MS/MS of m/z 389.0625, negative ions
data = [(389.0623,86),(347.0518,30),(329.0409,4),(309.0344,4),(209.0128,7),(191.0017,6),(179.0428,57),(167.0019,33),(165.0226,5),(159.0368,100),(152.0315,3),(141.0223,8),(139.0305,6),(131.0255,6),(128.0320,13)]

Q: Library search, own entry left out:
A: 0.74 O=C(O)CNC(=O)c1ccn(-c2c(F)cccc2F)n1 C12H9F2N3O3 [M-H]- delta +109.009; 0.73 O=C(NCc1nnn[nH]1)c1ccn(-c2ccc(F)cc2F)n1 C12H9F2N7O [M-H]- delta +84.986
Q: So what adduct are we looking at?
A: [M-H]-
Q: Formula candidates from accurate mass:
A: C18H13ClF2N4O2 (+0.7 ppm), C10H10F3N10O2P (+5.1 ppm), C11H20FN2O8PS (+9.2 ppm); 210 CHNOPSFCl formulas within 10 ppm
Q: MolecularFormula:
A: C18H13ClF2N4O2
Q: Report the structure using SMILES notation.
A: CC(=O)Nc1ccc(Cl)cc1NC(=O)c1cnn(-c2ccc(F)cc2F)c1
Q: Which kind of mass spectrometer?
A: Bruker timsTOF Pro 2
Q: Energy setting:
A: 20/40/60 eV combined
Q: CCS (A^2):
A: 191.7
